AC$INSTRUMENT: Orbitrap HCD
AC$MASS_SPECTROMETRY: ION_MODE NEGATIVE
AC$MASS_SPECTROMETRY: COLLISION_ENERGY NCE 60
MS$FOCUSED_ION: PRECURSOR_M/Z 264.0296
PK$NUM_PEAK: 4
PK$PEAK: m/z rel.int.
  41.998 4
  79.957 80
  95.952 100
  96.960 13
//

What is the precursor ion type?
[M-H]-
Provide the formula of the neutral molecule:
C7H11N3O6S
Assign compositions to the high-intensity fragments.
96.960 HO4S-; 95.952 O4S-; 79.957 O3S-; 41.998 CNO-
How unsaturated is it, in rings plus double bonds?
4
How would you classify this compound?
Carboxylic acids and derivatives / Amino acids, peptides, and analogues
Identify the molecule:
Avibactam
Structure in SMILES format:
OS(=O)(=O)ON1C(=O)N2CC1CCC2C(N)=O
